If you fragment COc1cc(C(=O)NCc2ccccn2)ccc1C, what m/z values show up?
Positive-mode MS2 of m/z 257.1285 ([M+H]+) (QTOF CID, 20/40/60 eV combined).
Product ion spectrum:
s [> 30 %]: 91.0544 [C7H7+]; 149.0604 [C9H9O2+] | m [5–30 %]: 77.0387 [C6H5+]; 105.0337 [C7H5O+]; 106.0414 [C7H6O+]; 121.0652 [C8H9O+]; 239.1186 [C15H15N2O+]; 257.1290 [C15H17N2O2+] | w [≤ 5 %]: 65.0387
Collision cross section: 162.0
